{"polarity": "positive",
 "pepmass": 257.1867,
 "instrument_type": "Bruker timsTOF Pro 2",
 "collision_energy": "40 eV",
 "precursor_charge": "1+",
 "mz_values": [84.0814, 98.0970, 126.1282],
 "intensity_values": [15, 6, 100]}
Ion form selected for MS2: [M+H]+. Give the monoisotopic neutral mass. 256.1787. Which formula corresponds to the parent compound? C13H24N2O3. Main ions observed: 126.1282 C8H16N+; 98.0970 C6H12N+; 84.0814 C5H10N+. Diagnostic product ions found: 84.0814 = tetrahydropyridinium (piperidine type). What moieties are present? carboxylic acid, amide, tertiary amine, piperidine. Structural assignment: CCCN1CCCCC1C(=O)N(C)CCC(=O)O.
